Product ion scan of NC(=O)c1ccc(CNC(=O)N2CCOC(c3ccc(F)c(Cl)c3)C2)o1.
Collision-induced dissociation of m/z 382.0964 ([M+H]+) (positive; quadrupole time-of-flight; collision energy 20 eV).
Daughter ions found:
124.040; 33.6
167.045; 6.2
216.059; 100.0
339.090; 2.3
382.096; 77.9
